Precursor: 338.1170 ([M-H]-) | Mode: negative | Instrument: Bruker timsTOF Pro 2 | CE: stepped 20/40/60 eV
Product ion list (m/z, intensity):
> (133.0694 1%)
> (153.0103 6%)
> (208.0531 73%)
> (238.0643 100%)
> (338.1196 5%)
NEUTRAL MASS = 339.1237
FORMULA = C17H22ClNO4
SMILES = CC(NC(=O)CC1(O)CCOCC1)c1cc(Cl)cc2c1OCC2
